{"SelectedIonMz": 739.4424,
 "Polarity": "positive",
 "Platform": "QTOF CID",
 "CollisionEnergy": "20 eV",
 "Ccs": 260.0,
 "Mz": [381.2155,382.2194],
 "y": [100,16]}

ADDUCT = [2M+Na]+
FORMULA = C21H30N2O3
FRAGMENTS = 381.2155 C21H30N2NaO3+
